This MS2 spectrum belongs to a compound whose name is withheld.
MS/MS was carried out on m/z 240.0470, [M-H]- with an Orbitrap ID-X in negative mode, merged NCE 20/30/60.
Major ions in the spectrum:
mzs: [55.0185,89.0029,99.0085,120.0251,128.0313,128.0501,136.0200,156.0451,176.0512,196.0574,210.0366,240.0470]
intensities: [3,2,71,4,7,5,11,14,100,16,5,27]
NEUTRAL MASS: 241.0550
PRECURSOR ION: C11H8F2NO3-
FRAGMENTS: 210.0366 C10H6F2NO2-, 196.0574 C10H8F2NO-, 176.0512 C10H7FNO-, 156.0451 C10H6NO-, 136.0200 C7H3FNO-, 128.0313 C6H4F2N-, 120.0251 C7H3FN-, 99.0085 C4H3O3-
NEUTRAL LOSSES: CH2O (formaldehyde) to 210.0366, CO2 (carbon dioxide) to 196.0574
FORMULA: C11H9F2NO3
RDBE: 7
GROUPS: carboxylic acid; lactam; benzene ring; aryl fluoride
SMILES: O=C(O)C1CC(=O)N(c2ccc(F)cc2F)C1
NAME: 1-(2,4-difluorophenyl)-5-oxopyrrolidine-3-carboxylic acid
